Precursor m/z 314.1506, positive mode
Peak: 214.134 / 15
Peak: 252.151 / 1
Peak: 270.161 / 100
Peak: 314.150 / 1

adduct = [M+H]+
formula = C17H19N3O3
fragments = 270.161 C16H20N3O+, 214.134 C13H16N3+
smiles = CC(C(=O)O)C(=O)N1CCN(c2cncc3ccccc23)CC1
instrument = Bruker timsTOF Pro 2
collision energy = 20 eV
ccs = 168.2
